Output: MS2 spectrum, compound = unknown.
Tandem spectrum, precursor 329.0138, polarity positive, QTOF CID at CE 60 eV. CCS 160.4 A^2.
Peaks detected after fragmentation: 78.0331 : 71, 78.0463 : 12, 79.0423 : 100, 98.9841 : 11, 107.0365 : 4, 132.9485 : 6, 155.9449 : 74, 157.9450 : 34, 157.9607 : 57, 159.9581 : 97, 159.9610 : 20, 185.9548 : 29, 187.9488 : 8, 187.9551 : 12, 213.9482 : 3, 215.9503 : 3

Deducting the [M+H]+ adduct from the precursor gives 329.0138 - 1.0073 = 328.0065 Da.
Allowing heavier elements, C12H13BrN2O4 fits at +2.0 ppm (RDBE 7).
How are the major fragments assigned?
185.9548 C6H5BrNO+, loss of C6H9NO3
157.9607 C5H5BrN+, loss of C7H9NO4
155.9449 C5H3BrN+, loss of C7H11NO4
107.0365 C6H5NO+, loss of C6H9BrNO3
79.0423 C5H5N+, loss of C7H9BrNO4
78.0331 C5H4N+, loss of C7H10BrNO4
The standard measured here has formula C12H13BrN2O4 and structure O=C(O)C1CCN(C(=O)Cn2cc(Br)ccc2=O)C1.
